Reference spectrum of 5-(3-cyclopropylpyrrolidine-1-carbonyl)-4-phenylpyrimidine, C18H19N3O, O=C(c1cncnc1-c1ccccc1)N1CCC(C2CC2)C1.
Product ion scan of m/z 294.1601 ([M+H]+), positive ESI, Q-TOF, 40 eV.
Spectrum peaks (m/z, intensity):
ABUNDANT: 110.097 [C7H12N+]; 130.066; 158.061; 159.045 [C8H5N3O+]; 185.072 [C11H9N2O+]. LESS ABUNDANT: 103.055; 104.050 [C7H6N+]; 115.055; 128.050; 140.051 [C10H6N+]; 142.066; 157.076 [C10H9N2+]; 183.056 [C11H7N2O+]; 266.165 [C17H20N3+]. LOW ABUNDANCE: 68.050 [C4H6N+]; 81.070 [C6H9+]; 91.054 [C7H7+]; 131.050; 155.060 [C10H7N2+]; 163.124.
CCS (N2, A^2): 173.4
